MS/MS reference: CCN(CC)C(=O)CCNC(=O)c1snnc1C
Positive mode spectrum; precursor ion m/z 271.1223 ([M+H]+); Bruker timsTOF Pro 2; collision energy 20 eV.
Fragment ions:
>30%: m/z 128.1071 [C7H14NO+], 171.1131 [C8H15N2O2+]
5-30%: m/z 74.0967 [C4H12N+], 98.9899, 128.0168, 170.0270
<5%: m/z 100.0755 [C5H10NO+]
